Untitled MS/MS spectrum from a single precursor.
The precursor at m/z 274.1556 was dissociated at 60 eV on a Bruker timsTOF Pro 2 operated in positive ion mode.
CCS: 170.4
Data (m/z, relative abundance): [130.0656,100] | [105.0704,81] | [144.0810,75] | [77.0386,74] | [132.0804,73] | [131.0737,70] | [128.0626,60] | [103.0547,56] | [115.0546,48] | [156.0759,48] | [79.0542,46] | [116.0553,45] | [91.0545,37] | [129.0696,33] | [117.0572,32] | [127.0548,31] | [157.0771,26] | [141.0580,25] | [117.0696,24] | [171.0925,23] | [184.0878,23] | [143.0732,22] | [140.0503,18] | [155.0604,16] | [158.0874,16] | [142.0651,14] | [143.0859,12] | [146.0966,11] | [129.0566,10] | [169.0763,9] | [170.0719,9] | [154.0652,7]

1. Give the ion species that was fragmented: [M+H]+
2. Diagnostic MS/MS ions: 77.0386 = phenyl
3. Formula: C15H19N3O2
4. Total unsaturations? 8
5. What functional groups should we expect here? amide, benzene ring, pyrazole
6. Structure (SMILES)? C(=O)(COCC)Nc1cc(-c2cccc(C)c2C)n[nH]1
